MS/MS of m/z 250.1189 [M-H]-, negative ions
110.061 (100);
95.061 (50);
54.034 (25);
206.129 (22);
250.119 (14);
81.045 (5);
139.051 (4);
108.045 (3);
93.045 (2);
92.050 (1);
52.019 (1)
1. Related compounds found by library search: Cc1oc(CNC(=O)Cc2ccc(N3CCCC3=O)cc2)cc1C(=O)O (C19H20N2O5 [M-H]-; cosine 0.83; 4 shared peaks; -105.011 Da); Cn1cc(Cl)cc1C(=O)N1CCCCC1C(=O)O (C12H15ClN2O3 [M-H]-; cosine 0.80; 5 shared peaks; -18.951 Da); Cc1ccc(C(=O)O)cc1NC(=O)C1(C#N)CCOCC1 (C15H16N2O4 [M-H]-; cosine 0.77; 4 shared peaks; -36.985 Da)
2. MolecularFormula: C12H17N3O3
3. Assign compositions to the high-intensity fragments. 206.129 C11H16N3O-; 110.061 C6H8NO-; 95.061 C5H7N2-; 81.045 C4H5N2-; 54.034 C3H4N-
4. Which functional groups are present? carboxylic acid, amide, piperidine, pyrazole
5. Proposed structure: Cc1cc(C(=O)N2CCCCC2C(=O)O)n(C)n1
6. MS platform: Orbitrap ID-X
7. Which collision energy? 30% (normalized)
